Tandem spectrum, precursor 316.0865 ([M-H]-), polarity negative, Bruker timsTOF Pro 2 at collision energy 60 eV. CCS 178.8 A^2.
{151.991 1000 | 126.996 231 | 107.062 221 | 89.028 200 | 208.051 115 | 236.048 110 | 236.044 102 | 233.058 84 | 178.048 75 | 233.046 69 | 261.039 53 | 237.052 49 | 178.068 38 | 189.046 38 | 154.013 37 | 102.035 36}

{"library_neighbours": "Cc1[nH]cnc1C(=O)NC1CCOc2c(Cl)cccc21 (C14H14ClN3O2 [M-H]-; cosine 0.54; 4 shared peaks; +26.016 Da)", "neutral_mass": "317.0931", "formula": "C16H16ClN3O2", "fragments": "261.039 C13H10ClN2O2-, 236.044 C13H6N3O2-, 233.046 C12H10ClN2O-, 151.991 C7H3ClNO-, 126.996 C6H4ClO-, 107.062 C6H7N2-, 102.035 C7H4N-, 89.028 C6H3N-", "smiles": "CNc1cc(C(=O)NC2CCOc3c(Cl)cccc32)ccn1"}
